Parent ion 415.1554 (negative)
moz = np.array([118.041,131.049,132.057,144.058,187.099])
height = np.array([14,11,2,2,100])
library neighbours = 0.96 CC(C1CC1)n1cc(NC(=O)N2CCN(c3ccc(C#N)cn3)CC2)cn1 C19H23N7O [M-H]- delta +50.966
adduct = [M+HCOO]-
formula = C18H22N6OS
smiles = Cc1cnc(C(C)CNC(=O)N2CCN(c3ccc(C#N)cn3)CC2)s1
name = 4-(5-cyanopyridin-2-yl)-N-[2-(5-methyl-1,3-thiazol-2-yl)propyl]piperazine-1-carboxamide
instrument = Bruker timsTOF Pro 2
collision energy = 40 eV
ccs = 203.8
